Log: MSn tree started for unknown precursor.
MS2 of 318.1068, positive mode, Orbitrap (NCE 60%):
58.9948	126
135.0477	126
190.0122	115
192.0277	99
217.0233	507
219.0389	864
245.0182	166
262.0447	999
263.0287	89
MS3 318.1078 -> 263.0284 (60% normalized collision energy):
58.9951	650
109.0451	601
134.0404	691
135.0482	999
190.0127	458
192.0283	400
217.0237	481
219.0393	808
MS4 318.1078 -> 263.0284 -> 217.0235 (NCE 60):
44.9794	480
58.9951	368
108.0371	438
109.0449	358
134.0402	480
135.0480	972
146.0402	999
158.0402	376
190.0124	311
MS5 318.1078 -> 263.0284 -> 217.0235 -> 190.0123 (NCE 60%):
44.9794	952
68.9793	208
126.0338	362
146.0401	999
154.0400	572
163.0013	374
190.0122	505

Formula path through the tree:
C16H17FN3OS+ -(CH10FN)-> C15H7N2OS+
{"adduct": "[M+H]+", "formula": "C16H16FN3OS", "smiles": "CC(C)(C)NC(=O)c1csc2nc(-c3ccc(F)cc3)cn12"}
